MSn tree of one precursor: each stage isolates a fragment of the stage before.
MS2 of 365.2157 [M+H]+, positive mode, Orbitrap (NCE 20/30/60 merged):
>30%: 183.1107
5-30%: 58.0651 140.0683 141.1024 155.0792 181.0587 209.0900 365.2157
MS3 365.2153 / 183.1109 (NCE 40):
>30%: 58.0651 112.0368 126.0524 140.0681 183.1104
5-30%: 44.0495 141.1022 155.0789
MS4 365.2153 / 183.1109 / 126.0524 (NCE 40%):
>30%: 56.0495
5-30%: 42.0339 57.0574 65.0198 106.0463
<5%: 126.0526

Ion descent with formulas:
C16H28F3N4O2+, minus C9H14N2O2 gives C7H14F3N2+, minus C3H7N gives C4H7F3N+
Suggest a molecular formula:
C16H27F3N4O2
Compound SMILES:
CC(=O)N1CCC(CNC(=O)N2CCCN(CC(F)(F)F)CC2)CC1
